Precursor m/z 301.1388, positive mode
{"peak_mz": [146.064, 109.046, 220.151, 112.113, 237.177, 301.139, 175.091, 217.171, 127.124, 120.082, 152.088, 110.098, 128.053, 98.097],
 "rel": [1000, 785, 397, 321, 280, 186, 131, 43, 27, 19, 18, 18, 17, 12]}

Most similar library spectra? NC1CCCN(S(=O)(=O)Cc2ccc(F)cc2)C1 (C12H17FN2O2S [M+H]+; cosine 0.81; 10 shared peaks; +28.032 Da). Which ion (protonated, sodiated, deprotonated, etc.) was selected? [M+H]+. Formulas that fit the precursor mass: C14H21FN2O2S (+2.5 ppm), C14H16N6O2 (-6.5 ppm), C9H16N8O4 (+6.9 ppm); 36 CHNOPSFCl formulas within 10 ppm. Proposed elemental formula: C14H21FN2O2S. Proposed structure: O=S(=O)(Cc1ccc(F)cc1)N1CCCC(C)C1CN. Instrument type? Bruker timsTOF Pro 2. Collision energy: 20 eV. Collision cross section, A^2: 168.1.
